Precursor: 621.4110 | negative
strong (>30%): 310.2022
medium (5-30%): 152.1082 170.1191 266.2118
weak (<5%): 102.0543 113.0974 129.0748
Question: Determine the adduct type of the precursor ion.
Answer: [2M-H]-
Question: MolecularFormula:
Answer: C17H29NO4
Question: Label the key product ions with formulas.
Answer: 310.2022 C17H28NO4-; 266.2118 C16H28NO2-; 170.1191 C9H16NO2-; 152.1082 C9H14NO-; 102.0543 C4H8NO2-
Question: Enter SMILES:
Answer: OC(=O)C1CCN(C(=O)C(CC)OC2CCCC(C)C2)CC1
Question: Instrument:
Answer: Bruker timsTOF Pro 2
Question: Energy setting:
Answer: 60 eV
Question: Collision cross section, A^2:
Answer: 258.0
